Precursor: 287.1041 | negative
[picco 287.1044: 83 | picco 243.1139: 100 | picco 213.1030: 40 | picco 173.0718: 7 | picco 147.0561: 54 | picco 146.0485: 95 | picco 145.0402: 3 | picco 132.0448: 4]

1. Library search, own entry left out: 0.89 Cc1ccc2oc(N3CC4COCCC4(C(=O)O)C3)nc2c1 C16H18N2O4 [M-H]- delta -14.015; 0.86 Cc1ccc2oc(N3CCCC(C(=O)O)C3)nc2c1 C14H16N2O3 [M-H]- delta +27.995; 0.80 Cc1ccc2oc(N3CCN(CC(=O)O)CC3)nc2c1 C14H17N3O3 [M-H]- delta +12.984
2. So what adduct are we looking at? [M-H]-
3. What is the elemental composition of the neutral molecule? C15H16N2O4
4. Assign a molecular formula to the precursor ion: C15H15N2O4-
5. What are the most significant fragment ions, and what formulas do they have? 243.1139 C14H15N2O2-; 213.1030 C13H13N2O-; 173.0718 C10H9N2O-; 147.0561 C8H7N2O-; 146.0485 C8H6N2O-; 132.0448 C8H6NO-
6. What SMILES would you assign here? Cc1cccc2nc(N3CC4COCC4(C(=O)O)C3)oc12
7. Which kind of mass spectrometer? Bruker timsTOF Pro 2
8. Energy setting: 20/40/60 eV combined
9. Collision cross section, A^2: 173.9
